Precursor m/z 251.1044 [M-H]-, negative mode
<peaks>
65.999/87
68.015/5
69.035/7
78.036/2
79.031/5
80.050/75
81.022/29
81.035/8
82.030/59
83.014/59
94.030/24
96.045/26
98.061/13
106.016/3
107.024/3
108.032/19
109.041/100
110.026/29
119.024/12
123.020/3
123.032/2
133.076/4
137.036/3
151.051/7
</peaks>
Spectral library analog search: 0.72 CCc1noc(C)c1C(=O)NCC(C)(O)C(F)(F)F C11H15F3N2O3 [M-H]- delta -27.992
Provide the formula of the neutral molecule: C12H16N2O4
Assign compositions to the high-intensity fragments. 109.041 C5H5N2O-, 80.050 C5H6N-, 65.999 C3NO-
Structure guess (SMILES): C=C(C)CC(NC(=O)c1c(C)noc1C)C(=O)O
MS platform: Bruker timsTOF Pro 2
Collision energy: 60 eV
